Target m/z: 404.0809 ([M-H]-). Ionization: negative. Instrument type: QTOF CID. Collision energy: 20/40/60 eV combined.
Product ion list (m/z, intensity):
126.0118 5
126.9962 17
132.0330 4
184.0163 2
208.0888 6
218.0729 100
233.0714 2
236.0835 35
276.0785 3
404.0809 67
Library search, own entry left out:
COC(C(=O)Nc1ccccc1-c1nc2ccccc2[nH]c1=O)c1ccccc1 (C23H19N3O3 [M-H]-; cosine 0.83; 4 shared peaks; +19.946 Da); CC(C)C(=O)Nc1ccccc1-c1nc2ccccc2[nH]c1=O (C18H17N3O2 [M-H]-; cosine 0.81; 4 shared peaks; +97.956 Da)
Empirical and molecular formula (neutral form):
C22H16ClN3O3
Please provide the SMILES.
O=C(COc1ccccc1Cl)Nc1ccccc1-c1nc2ccccc2[nH]c1=O
